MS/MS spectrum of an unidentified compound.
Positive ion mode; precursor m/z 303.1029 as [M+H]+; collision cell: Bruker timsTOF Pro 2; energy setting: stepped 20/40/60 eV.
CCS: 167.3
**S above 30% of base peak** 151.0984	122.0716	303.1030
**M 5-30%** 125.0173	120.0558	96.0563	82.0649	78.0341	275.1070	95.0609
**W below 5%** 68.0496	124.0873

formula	C13H14N6OS
smiles	c1csc(-c2noc(CNC3CCc4ncnn4C3)n2)c1
